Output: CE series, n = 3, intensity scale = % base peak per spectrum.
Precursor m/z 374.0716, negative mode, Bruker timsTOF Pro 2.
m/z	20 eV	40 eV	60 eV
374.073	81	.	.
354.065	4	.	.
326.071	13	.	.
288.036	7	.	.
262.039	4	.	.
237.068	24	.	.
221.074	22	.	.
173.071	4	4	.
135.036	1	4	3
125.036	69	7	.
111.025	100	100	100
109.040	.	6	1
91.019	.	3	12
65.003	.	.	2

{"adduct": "[M-H]-", "fragments": "111.025 C6H4FO-, 91.019 C6H3O-", "formula": "C18H15ClFN3O3", "smiles": "CCC(Oc1ccccc1F)C(=O)Nc1nonc1-c1ccc(Cl)cc1"}
